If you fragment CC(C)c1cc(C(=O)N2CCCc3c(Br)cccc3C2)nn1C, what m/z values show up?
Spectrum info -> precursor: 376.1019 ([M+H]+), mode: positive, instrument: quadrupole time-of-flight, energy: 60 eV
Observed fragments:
major [over 30%] at m/z 151.0871 [C8H11N2O+].
moderate [5 to 30%] at m/z 108.0688 [C6H8N2+] 136.0635 [C7H8N2O+].
minor [up to 5%] at m/z 81.0451 [C4H5N2+] 93.0453 [C5H5N2+] 182.9807 [C8H8Br+].
